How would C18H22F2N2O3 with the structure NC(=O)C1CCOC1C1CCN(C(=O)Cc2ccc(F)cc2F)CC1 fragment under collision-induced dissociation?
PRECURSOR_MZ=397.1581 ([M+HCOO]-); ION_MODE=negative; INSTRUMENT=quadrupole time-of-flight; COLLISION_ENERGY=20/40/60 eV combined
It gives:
- large [> 30 %]: 351.152
- medium [5–30 %]: 150.037 153.017 331.145 397.159
- small [≤ 5 %]: 127.038 150.032 197.130 361.152
Collision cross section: 191.4
